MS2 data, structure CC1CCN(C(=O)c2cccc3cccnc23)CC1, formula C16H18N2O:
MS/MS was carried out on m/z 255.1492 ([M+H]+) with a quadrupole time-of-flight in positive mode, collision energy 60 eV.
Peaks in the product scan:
75.023 6
77.039 15 C6H5+
101.039 40
102.034 7
128.050 100 C9H6N+
129.044 2
156.045 7 C10H6NO+
Ion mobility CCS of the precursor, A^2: 157.7
